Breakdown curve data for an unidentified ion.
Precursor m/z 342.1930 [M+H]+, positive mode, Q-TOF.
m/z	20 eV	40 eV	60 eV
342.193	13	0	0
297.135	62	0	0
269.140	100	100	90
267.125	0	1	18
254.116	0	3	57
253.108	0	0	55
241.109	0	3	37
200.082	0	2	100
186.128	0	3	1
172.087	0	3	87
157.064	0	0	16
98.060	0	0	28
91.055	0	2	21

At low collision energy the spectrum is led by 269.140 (C15H17N4O+); at high energy, 200.082 (C11H10N3O+) takes over.
Can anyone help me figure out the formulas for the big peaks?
297.135 C16H17N4O2+, 269.140 C15H17N4O+, 267.125 C15H15N4O+, 253.108 C14H13N4O+, 241.109 C13H13N4O+, 200.082 C11H10N3O+, 172.087 C10H10N3+, 98.060 C5H8NO+
Anyone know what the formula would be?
C18H23N5O2
Top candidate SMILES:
CCc1cc(=O)[nH]c(-c2ccc(N3CCCC3C(=O)N(C)C)nc2)n1
